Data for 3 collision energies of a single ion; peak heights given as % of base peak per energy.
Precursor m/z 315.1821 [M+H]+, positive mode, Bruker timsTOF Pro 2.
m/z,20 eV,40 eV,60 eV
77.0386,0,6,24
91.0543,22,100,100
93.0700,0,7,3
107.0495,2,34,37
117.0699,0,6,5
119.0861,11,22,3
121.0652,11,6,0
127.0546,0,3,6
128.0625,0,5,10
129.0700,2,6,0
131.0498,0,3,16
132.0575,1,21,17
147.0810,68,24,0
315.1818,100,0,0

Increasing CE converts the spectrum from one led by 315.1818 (C17H23N4O2+) to one led by 91.0543 (C7H7+).
{"fragments": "147.0810 C10H11O+, 132.0575 C7H6N3+, 131.0498 C9H7O+, 128.0625 C10H8+, 121.0652 C8H9O+, 119.0861 C9H11+, 107.0495 C7H7O+, 91.0543 C7H7+", "formula": "C17H22N4O2", "smiles": "COC1CN(Cc2ccccc2OC2CC2)CC1c1c[nH]nn1"}
